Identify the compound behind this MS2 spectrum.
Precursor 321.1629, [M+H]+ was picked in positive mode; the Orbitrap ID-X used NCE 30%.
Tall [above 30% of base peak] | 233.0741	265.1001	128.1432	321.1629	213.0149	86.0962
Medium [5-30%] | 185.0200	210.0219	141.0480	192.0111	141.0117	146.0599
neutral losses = C4H8 (butene) to 265.1001
formula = C17H24N2O2S
smiles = CCCCN(CCCC)S(=O)(=O)c1cccc2cccnc12
